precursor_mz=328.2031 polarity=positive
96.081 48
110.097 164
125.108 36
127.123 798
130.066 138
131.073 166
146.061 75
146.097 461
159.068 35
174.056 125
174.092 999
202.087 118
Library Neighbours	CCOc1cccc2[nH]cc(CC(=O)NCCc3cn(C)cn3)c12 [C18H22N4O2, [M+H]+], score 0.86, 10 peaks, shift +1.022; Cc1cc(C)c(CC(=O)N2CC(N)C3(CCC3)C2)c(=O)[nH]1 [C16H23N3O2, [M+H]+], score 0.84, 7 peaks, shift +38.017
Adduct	[M+H]+
Formula	C19H25N3O2
Fragments	202.087 C12H12NO2+, 174.092 C11H12NO+, 174.056 C10H8NO2+, 146.097 C10H12N+, 131.073 C9H9N+, 130.066 C9H8N+, 127.123 C7H15N2+, 110.097 C7H12N+
Diagnostic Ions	130.066 = indolylmethyl (quinolinium)
Groups	amide, tertiary amine, benzene ring, indole, pyrrolidine
Smiles	CCOc1cccc2[nH]cc(CC(=O)N3CC4CCN(C)C4C3)c12
Instrument	Bruker timsTOF Pro 2
Collision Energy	40 eV
Ccs	168.6
